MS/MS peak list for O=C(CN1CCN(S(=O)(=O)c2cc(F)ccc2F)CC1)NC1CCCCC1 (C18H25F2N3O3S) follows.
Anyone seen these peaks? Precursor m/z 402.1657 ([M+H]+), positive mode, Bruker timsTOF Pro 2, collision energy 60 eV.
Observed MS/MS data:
质荷比  相对强度 %  归属
68.051  5  C4H6N+
70.067  7  C4H8N+
82.054  5  C4H6N2+
83.062  23  C4H7N2+
97.077  100  C5H9N2+
99.093  12  C5H11N2+
176.983  5  C6H3F2O2S+
275.067  84  C11H13F2N2O2S+
Collision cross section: 202.1
